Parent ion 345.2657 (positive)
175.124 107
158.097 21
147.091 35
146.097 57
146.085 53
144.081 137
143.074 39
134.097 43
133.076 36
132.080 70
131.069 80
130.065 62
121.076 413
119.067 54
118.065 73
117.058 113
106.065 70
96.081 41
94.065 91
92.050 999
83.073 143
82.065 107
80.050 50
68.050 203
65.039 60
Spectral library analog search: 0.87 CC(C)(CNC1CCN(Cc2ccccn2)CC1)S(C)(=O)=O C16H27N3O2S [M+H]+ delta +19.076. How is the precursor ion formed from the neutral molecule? [M+H]+. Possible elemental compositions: C20H32N4O (+2.4 ppm), C19H37ClN2O (-3.0 ppm), C20H40S2 (+3.7 ppm); 10 CHNOPSFCl formulas within 10 ppm. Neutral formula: C20H32N4O. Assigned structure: CC(C)(C)C1NC(=O)CCC1NC1CCN(Cc2ccccn2)CC1. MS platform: Bruker timsTOF Pro 2. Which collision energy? 60 eV. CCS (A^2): 194.9.
